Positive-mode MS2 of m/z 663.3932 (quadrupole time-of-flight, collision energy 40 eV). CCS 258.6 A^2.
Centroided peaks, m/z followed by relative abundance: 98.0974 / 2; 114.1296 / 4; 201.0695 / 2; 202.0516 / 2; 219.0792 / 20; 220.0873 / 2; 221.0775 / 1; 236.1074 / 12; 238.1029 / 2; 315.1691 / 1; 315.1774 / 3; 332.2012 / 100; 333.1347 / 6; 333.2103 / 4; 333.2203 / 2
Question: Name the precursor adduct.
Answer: [2M+H]+
Question: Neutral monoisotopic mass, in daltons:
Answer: 331.1930
Question: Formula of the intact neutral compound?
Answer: C15H29N3O3S
Question: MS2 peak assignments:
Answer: 219.0792 C8H15N2O3S+, 114.1296 C7H16N+
Question: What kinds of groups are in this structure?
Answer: amide; primary amine; sulfonamide; piperidine
Question: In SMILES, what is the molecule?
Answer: CC1CCC(NS(=O)(=O)CC(=O)N2CCC(N)CC2C)CC1
